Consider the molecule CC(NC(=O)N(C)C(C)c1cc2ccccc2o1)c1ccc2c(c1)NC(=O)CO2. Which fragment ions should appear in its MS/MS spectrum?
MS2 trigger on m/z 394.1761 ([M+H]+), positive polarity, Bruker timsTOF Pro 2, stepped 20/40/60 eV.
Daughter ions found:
M/Z|rel_int|assignment
394.1778|0.07|C22H24N3O4+
219.1139|0.13|C12H15N2O2+
176.0717|1.00|C10H10NO2+
148.0766|0.14|C9H10NO+
145.0658|0.94|C10H9O+
127.0551|0.03|C10H7+
120.0818|0.05|C8H10N+
119.0500|0.07|C8H7O+
117.0709|0.18|C9H9+
115.0552|0.12|C9H7+
106.0660|0.03|C7H8N+
103.0548|0.02|C8H7+
101.0715|0.08|C4H9N2O+
91.0548|0.09|C7H7+
